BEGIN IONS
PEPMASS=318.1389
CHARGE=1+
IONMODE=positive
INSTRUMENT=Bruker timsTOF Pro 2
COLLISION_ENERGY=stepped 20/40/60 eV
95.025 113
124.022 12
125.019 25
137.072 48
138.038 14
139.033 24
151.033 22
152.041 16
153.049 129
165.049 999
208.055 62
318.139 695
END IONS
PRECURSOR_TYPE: [M+H]+
What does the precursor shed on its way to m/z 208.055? C6H10N2
Molecular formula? C15H19N5OS
double_bond_equivalents: 9
SMILES: Cc1cn2c(CNC(=O)c3ccn(C(C)C)n3)c(C)nc2s1
